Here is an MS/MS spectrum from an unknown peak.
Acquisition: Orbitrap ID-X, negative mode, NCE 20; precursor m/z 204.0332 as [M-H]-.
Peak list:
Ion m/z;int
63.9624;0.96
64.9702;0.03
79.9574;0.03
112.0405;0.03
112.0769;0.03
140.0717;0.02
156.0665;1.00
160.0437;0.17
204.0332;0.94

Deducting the [M-H]- adduct from the precursor gives 204.0332 + 1.0073 = 205.0405 Da.
Formula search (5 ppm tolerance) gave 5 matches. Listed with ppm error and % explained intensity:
C10H8ClN3 -1.0 ppm, 0%
C7H11NO4S -2.0 ppm, 100%
C8H4FN5O +2.4 ppm, 0%
C5H5F2N5O2 -3.2 ppm, 7%
C8H12FNS2 +4.7 ppm, 0%
m/z 63.9624 -> O2S- (from C7H11NO4S); no match within C5H5F2N5O2.
C7H11NO4S (-2.0 ppm, RDBE 3) gives the best fit to the product ions.
Interpretation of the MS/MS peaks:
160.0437 C6H10NO2S-, loss of carbon dioxide (CO2)
112.0769 C6H10NO-, loss of CO3S
112.0405 C5H6NO2-, loss of C2H4O2S
64.9702 HO2S-, loss of C7H9NO2
63.9624 O2S-, loss of C7H10NO2
Bond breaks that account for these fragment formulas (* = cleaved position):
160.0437 *C12CCCN1S(=O)(=O)CC2
112.0405 *N1CCCC1(*)C(=O)O
So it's C1CCC2(C(=O)O)CCS(=O)(=O)N12, which fits C7H11NO4S.
